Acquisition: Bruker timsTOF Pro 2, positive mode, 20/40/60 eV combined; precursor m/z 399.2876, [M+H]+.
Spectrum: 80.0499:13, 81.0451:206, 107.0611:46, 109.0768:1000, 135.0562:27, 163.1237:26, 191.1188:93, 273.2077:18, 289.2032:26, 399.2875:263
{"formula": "C22H34N6O", "smiles": "CCn1cc(CN2CCCN(C(=O)c3cnn(CC(C)C)c3C3CC3)CC2)cn1"}
